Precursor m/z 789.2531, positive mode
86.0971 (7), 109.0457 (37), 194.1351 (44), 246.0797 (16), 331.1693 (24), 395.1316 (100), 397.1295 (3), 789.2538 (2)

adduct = [2M+H]+
formula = C16H19FN6O3S
fragments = 86.0971 C5H12N+
groups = sulfonamide, benzene ring, aryl fluoride
smiles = S(=O)(=O)(Cc1ccc(F)cc1)NC(c1nc(-c2nnc[nH]2)no1)C(C)(C)C
instrument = Bruker timsTOF Pro 2
collision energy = stepped 20/40/60 eV
ccs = 261.5
